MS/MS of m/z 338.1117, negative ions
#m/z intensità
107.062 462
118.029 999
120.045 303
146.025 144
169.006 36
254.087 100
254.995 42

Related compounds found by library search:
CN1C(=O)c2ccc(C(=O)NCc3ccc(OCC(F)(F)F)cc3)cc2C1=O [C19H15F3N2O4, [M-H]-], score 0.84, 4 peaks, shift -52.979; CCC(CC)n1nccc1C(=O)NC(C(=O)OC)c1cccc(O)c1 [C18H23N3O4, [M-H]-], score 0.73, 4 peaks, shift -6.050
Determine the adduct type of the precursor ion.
[M-H]-
What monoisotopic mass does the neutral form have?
339.1195
MolecularFormula:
C16H16F3N3O2
2D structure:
Cc1ncc(C(=O)NCc2ccc(OCC(F)(F)F)cc2)c(C)n1
Which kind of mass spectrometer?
Bruker timsTOF Pro 2
Energy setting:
40 eV
Collision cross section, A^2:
204.8
